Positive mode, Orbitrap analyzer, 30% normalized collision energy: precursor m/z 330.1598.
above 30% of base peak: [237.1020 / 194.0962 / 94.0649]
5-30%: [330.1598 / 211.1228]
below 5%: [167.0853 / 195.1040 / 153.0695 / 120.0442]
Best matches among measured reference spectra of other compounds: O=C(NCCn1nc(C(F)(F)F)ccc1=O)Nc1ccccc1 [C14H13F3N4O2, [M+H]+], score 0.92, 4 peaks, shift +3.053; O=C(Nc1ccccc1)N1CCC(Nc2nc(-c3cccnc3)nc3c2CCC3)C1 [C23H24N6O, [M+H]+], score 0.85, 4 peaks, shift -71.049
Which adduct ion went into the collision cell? [M+H]+
Formula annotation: C21H19N3O
Product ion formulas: 237.1020 C15H13N2O+, 211.1228 C14H15N2+, 194.0962 C14H12N+, 94.0649 C6H8N+
Neutral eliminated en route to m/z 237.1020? C6H7N
Notes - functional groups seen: urea; benzene ring
Give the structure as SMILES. CC(=NNC(=O)Nc1ccccc1)c1ccc(-c2ccccc2)cc1
